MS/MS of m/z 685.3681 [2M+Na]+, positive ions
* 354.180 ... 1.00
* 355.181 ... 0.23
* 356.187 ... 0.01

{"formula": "C18H25N3O3", "fragments": "354.180 C18H25N3NaO3+", "instrument": "Bruker timsTOF Pro 2", "collision_energy": "20 eV", "ccs": "269.9"}
